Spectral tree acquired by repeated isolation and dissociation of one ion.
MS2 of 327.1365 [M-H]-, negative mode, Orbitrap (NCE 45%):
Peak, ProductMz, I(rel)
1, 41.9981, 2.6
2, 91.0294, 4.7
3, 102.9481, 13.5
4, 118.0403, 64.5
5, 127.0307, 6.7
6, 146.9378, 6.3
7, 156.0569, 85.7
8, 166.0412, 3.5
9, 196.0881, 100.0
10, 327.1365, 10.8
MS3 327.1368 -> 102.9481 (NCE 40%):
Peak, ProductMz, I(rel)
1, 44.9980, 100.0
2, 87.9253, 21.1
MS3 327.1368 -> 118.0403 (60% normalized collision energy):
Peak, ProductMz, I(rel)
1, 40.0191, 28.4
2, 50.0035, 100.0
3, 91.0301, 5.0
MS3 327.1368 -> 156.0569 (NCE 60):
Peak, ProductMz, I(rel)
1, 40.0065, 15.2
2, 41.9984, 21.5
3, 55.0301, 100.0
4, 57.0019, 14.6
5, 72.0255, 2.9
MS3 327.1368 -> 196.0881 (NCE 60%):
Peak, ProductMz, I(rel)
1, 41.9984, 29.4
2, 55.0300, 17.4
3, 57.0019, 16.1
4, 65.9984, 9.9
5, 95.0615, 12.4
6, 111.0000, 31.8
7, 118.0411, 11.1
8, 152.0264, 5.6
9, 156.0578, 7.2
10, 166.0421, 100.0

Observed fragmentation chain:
C16H16FN6O- -(C10H12FN3O)-> C6H4N3-
C16H16FN6O- -(C7H10FN3O)-> C9H6N3-
formula	C16H17FN6O
smiles	Cc1nc(N(C)CC2CN(c3ccc(C#N)cn3)C2)[nH]c(=O)c1F
